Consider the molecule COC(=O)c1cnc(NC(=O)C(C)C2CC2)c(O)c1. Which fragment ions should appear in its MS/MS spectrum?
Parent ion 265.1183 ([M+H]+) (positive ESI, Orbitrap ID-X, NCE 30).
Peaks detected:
41.0386/3 "C3H5+", 69.0698/41 "C5H9+", 97.0647/7 "C6H9O+", 169.0609/99 "C7H9N2O3+", 170.0450/4, 195.0402/100 "C8H7N2O4+", 265.1188/4 "C13H17N2O4+"
